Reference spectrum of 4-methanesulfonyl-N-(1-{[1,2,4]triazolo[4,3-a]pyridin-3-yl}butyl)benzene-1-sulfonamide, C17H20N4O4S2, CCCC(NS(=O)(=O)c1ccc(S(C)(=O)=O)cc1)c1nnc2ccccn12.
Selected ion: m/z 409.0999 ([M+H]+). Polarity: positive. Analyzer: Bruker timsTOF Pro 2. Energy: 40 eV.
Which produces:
174.1034: 100
120.0561: 76
132.0563: 17
133.0639: 13
218.9788: 12
183.0233: 11
155.0173: 8
93.0454: 8
290.0523: 7
147.0689: 5
78.0340: 4
248.0053: 4
409.1010: 3
CCS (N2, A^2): 182.9
